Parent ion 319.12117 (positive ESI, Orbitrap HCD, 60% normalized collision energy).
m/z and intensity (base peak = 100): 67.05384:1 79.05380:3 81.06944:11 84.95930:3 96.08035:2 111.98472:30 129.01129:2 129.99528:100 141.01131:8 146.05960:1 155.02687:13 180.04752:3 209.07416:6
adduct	[M+H]+
neutral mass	318.1150
precursor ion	C15H19N4O2S+
fragments	155.02687 C6H7N2OS+; 111.98472 C4H2NOS+; 81.06944 C6H9+
formula	C15H18N4O2S
rdbe	9
groups	amide; piperidine; thiazole; pyrimidine
smiles	Cc1cnc(OCC2CCCN(C(=O)c3cscn3)C2)nc1
